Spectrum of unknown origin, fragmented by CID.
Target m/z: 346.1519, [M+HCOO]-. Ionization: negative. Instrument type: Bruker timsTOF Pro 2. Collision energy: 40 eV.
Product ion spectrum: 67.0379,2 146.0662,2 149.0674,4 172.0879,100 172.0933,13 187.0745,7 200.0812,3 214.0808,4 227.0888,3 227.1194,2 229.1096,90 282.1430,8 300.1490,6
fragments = 200.0812 C11H10N3O-, 172.0879 C10H10N3-
formula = C15H19N5O2
groups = amide; aniline nitrogen; benzene ring; pyrazole
smiles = CN(CCC(N)=O)C(=O)c1cccc(Nc2cnn(C)c2)c1
